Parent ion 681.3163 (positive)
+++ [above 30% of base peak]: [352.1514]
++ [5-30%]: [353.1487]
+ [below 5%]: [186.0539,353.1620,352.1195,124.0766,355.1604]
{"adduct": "[2M+Na]+", "formula": "C19H23NO4", "smiles": "COc1ccc(NC(=O)COc2cccc(OCC(C)C)c2)cc1", "instrument": "Bruker timsTOF Pro 2", "collision_energy": "60 eV", "ccs": "274.0"}
